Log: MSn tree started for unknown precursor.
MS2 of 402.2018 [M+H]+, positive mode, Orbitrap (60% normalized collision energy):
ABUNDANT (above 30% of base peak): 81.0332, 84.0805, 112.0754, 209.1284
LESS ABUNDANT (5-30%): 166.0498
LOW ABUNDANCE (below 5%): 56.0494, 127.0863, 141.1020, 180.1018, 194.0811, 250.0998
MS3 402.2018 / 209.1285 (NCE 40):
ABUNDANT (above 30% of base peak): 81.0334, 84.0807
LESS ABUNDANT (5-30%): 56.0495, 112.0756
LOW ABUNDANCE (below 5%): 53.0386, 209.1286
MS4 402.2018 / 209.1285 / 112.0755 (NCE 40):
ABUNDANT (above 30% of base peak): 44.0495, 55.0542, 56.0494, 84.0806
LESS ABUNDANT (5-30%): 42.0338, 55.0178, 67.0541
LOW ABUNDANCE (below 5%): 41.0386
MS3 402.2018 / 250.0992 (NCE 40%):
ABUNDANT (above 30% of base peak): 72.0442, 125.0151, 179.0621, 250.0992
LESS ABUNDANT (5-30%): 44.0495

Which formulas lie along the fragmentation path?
C21H28N3O5+, minus C10H11NO3 gives C11H17N2O2+, minus C5H7NO gives C6H10NO+
Formula: C21H27N3O5
Smiles: CCOC(=O)c1c(C)[nH]c(C(=O)N2CCCC(C(=O)NCc3ccco3)C2)c1C
Name: ETHYL 5-(3-{[(FURAN-2-YL)METHYL]CARBAMOYL}PIPERIDINE-1-CARBONYL)-2,4-DIMETHYL-1H-PYRROLE-3-CARBOXYLATE
